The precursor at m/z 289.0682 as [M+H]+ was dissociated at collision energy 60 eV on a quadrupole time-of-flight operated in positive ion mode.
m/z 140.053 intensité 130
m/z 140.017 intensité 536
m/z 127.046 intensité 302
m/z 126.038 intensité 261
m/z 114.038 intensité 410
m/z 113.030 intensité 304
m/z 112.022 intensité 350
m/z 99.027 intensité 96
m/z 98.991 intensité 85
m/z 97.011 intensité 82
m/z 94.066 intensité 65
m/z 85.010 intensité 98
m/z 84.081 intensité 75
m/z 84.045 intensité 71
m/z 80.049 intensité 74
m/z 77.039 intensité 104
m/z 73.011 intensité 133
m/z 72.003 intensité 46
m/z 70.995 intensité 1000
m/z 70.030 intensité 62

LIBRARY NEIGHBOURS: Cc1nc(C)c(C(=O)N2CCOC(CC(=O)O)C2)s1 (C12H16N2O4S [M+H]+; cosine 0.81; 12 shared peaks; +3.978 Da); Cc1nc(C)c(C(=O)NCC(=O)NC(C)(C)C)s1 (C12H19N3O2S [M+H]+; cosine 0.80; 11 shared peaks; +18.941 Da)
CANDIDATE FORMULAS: C8H17O9P (-0.3 ppm), C11H16N2O3S2 (+2.4 ppm), C12H4N10 (-3.9 ppm), C15H12O6 (-8.6 ppm); 52 CHNOPSFCl formulas within 10 ppm
FORMULA: C11H16N2O3S2
SMILES: Cc1nc(C)c(C(=O)N2CCCS(=O)(=O)CC2)s1
